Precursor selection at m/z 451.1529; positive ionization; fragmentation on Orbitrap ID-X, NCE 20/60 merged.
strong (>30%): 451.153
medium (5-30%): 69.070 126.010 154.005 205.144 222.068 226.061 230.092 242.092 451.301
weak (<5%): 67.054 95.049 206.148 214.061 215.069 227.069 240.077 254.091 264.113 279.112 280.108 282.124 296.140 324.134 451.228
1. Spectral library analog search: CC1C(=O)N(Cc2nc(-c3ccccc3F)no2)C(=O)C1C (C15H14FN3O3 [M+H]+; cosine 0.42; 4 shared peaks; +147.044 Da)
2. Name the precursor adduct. [M+H]+
3. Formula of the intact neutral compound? C24H23ClN4O3
4. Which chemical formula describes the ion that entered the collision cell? C24H24ClN4O3+
5. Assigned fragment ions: 230.092 C12H12N3O2+, 226.061 C12H8N3O2+, 222.068 C12H13ClNO+, 154.005 C7H5ClNO+, 69.070 C5H9+
6. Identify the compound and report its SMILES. c12cc(OC)c(OC)cc1c(N1CCC(C(=O)Nc3cccc(Cl)c3)CC1)c(C#N)cn2
7. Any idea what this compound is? N-(3-CHLOROPHENYL)-1-(3-CYANO-6,7-DIMETHOXYQUINOLIN-4-YL)PIPERIDINE-4-CARBOXAMIDE
